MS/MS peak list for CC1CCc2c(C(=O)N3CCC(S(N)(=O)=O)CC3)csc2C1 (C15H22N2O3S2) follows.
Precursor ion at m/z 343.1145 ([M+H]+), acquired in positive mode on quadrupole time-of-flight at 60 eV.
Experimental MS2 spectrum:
**STRONG (above 30% of base peak)** 179.053 [C10H11OS+] 117.070
**MEDIUM (5-30%)** 151.058 [C9H11S+] 115.055 97.012 [C5H5S+] 91.055 118.078 123.027 [C7H7S+] 135.027 [C8H7S+] 149.042 [C9H9S+] 136.034 [C8H8S+] 111.027 [C6H7S+] 105.071 77.039 137.006 [C7H5OS+] 109.011 [C6H5S+]
